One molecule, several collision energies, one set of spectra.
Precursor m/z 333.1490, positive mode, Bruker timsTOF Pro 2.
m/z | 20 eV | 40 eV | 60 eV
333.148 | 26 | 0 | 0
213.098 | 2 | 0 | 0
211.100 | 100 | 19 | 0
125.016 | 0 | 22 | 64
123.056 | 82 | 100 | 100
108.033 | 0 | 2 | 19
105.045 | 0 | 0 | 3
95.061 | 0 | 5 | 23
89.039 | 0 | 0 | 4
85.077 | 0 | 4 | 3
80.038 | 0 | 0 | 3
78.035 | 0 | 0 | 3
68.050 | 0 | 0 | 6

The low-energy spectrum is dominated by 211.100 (C11H16ClN2+), the high-energy spectrum by 123.056 (C6H7N2O+).
- What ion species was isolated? [M+H]+
- Which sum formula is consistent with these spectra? C17H21ClN4O
- In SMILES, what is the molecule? CCc1[nH]ncc1C(=O)N1CCN(Cc2cccc(Cl)c2)CC1
